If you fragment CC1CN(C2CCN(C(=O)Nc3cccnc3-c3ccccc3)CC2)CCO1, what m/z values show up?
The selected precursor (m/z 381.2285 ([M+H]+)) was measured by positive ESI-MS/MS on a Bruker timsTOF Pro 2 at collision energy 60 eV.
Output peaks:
179.0608  100 C12H7N2+, 197.0714  98 C12H9N2O+, 183.1127  25 C9H15N2O2+, 84.0815  14 C5H10N+, 140.1074  11 C8H14NO+, 127.0553  10, 112.0769  6 C6H10NO+, 154.0658  5 C11H8N+, 152.0491  5 C11H6N+, 99.0683  4, 110.0964  3 C7H12N+, 169.0751  3 C11H9N2+
